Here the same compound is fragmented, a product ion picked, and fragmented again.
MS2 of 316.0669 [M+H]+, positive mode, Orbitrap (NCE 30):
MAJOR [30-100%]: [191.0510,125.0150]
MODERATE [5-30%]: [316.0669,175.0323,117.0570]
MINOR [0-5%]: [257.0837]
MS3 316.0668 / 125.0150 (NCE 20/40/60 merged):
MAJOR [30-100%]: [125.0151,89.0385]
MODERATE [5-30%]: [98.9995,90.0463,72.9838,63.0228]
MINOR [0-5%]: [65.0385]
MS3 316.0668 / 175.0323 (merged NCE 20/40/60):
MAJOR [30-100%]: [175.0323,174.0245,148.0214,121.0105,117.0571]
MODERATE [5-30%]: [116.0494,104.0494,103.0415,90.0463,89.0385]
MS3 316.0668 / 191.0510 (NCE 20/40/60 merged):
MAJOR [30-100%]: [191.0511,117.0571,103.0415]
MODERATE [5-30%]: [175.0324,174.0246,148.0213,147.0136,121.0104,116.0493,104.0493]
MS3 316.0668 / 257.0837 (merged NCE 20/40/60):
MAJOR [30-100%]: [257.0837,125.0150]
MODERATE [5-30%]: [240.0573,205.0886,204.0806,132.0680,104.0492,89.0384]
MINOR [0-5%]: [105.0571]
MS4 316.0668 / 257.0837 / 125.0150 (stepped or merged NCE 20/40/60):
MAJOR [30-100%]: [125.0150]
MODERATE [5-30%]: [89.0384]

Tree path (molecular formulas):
C16H15ClN3S+, minus C9H9N3S gives C7H6Cl+
C16H15ClN3S+, minus C7H8ClN gives C9H7N2S+
C16H15ClN3S+, minus C7H6Cl gives C9H9N3S+
C16H15ClN3S+, minus CHNS gives C15H14ClN2+, minus C8H8N2 gives C7H6Cl+
formula: C16H14ClN3S
smiles: Nn1cc(-c2ccccc2)nc1SCc1ccccc1Cl
